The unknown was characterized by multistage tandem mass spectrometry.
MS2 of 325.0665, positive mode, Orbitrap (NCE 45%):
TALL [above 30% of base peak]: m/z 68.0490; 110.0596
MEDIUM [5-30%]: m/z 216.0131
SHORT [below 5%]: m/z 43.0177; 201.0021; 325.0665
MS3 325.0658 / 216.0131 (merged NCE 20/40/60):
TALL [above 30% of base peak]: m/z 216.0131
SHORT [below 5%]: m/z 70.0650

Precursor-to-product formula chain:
C13H18BrN4O+, minus C6H7NO gives C7H11BrN3+
- Adduct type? [M+H]+
- Predicted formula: C13H17BrN4O
- Substance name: 4-({3-[(4-bromo-1H-pyrazol-1-yl)methyl]azetidin-1-yl}methyl)-3,5-dimethyl-1,2-oxazole
- SMILES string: Cc1noc(C)c1CN1CC(Cn2cc(Br)cn2)C1
